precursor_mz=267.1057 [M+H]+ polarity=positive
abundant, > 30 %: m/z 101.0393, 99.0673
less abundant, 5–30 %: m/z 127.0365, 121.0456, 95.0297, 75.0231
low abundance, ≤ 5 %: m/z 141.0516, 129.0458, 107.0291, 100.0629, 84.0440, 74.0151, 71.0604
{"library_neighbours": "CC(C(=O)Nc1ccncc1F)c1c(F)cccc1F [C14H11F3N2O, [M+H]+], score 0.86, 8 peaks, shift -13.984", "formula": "C12H12F2N4O", "fragments": "127.0365 C7H5F2+; 99.0673 C3H7N4+; 75.0231 C6H3+", "smiles": "Cn1cnnc1NC(=O)CCc1cc(F)ccc1F", "instrument": "Bruker timsTOF Pro 2", "collision_energy": "60 eV", "ccs": "153.1"}
